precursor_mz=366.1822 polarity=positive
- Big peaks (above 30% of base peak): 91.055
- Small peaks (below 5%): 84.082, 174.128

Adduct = [M+H]+
Candidate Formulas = C15H29Cl2N5O (0.0 ppm), C21H23N3O3 (+2.7 ppm), C13H24F5N3O3 (+3.1 ppm); 53 CHNOPSFCl formulas within 10 ppm
Formula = C21H23N3O3
Fragments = 91.055 C7H7+
Groups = amide; lactam; tertiary amine; benzene ring; piperidine
Name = 1-benzyl-N-(3-oxo-3,4-dihydro-2H-1,4-benzoxazin-7-yl)piperidine-3-carboxamide
Smiles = O=C1COc2cc(NC(=O)C3CCCN(Cc4ccccc4)C3)ccc2N1
Instrument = Bruker timsTOF Pro 2
Collision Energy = 60 eV
Ccs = 196.0
